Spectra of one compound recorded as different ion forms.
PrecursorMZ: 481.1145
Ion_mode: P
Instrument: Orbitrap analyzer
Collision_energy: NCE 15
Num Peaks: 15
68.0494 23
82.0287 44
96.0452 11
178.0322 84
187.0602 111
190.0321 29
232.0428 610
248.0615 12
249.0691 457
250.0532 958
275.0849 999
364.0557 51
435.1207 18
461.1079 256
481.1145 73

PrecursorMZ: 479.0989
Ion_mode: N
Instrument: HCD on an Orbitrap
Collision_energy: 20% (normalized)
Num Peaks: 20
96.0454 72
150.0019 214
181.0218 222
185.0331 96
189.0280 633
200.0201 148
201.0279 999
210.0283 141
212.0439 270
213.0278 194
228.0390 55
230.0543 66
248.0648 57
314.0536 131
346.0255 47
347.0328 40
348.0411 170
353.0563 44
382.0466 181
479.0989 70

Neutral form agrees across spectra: 480.1072 from 481.1145 as [M+H]+; 480.1062 from 479.0989 as [M-H]-.
Formula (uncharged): C21H19F3N4O4S. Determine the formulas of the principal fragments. from the [M-H]- precursor, 212.0439 C9H5F3N3-, 201.0279 C8H4F3N2O-, 189.0280 C7H4F3N2O-, 181.0218 C8H3F2N2O-, 150.0019 C7H4NOS-. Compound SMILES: Cc1cc(CSc2ccccc2C(=O)NCCNc2ccc(C(F)(F)F)cc2[N+](=O)[O-])on1.
